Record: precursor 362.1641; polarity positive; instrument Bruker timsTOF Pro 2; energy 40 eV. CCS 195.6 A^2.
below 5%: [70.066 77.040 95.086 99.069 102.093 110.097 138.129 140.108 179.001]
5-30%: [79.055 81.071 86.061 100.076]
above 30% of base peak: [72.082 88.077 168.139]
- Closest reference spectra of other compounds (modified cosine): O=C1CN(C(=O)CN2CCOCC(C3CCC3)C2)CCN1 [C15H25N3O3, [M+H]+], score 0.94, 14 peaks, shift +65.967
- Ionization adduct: [M+H]+
- Enter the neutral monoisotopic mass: 361.1557
- Which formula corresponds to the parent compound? C19H24ClN3O2
- What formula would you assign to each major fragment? 168.139 C10H18NO+; 100.076 C5H10NO+; 88.077 C4H10NO+; 81.071 C6H9+; 72.082 C4H10N+
- SMILES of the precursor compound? N#Cc1ccc(NC(=O)CCN2CCOCC(C3CCC3)C2)cc1Cl
